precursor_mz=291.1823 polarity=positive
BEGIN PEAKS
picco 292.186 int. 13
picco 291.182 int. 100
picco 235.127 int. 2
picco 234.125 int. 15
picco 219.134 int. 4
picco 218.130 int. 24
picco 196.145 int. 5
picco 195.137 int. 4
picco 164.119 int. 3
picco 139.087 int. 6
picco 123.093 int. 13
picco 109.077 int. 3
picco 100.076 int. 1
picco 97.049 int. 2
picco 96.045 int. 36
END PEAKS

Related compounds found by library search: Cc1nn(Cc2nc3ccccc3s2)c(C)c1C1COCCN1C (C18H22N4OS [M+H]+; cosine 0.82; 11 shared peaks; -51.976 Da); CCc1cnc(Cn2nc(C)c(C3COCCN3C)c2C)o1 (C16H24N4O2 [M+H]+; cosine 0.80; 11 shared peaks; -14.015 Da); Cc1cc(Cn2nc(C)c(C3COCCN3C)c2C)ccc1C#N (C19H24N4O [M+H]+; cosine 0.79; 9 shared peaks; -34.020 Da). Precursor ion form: [M+H]+. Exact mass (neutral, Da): 290.1743. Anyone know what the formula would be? C15H22N4O2. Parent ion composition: C15H23N4O2+. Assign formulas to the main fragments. 234.125 C12H16N3O2+; 218.130 C12H16N3O+; 139.087 C7H11N2O+; 123.093 C7H11N2+; 96.045 C5H6NO+. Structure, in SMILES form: Cc1cnc(Cn2nc(C)c(C3COCCN3C)c2C)o1. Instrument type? Bruker timsTOF Pro 2. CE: 20/40/60 eV combined. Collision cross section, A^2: 171.0.
